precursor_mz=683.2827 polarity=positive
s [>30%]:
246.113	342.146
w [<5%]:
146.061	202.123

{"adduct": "[2M+H]+", "neutral_mass": "341.1376", "formula": "C18H19N3O4", "fragments": "342.146 C18H20N3O4+, 246.113 C14H16NO3+", "rdbe": "11", "name": "2,2-dimethyl-1-({3-[(2-oxo-1,2-dihydropyrimidin-1-yl)methyl]phenyl}carbamoyl)cyclopropane-1-carboxylic acid", "smiles": "CC1(C)CC1(C(=O)O)C(=O)Nc1cccc(Cn2cccnc2=O)c1", "instrument": "Bruker timsTOF Pro 2", "collision_energy": "stepped 20/40/60 eV", "ccs": "247.0"}
